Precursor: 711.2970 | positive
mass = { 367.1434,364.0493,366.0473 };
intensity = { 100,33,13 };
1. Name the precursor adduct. [2M+Na]+
2. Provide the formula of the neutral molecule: C19H21FN2O3
3. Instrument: Bruker timsTOF Pro 2
4. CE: stepped 20/40/60 eV
5. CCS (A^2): 245.4
